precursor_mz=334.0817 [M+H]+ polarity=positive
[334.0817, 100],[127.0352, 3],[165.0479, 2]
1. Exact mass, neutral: 333.0747
2. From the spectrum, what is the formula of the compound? C16H13F2N3OS
3. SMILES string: Cn1nc(-c2cccs2)cc1C(=O)NCc1ccc(F)cc1F
4. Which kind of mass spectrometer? Orbitrap ID-X
5. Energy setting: 20% (normalized)
